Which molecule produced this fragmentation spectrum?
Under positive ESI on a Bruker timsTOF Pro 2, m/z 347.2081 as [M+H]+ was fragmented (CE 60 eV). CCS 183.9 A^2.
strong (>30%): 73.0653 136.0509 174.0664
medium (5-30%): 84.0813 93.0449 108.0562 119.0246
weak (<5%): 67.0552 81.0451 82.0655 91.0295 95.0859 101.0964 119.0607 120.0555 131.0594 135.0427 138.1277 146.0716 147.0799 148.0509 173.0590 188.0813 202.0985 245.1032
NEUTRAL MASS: 346.2005
PRECURSOR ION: C18H27N4O3+
FRAGMENTS: 202.0985 C11H12N3O+, 174.0664 C9H8N3O+, 146.0716 C8H8N3+, 136.0509 C6H6N3O+, 119.0246 C6H3N2O+, 108.0562 C5H6N3+, 84.0813 C5H10N+, 73.0653 C4H9O+
DIAGNOSTIC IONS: 84.0813 = tetrahydropyridinium (piperidine type)
FORMULA: C18H26N4O3
RDBE: 8
GROUPS: amide; pyridine; piperidine; imidazole
SMILES: CCOC(C(=O)N1CCC(n2c(=O)[nH]c3cccnc32)CC1)C(C)C
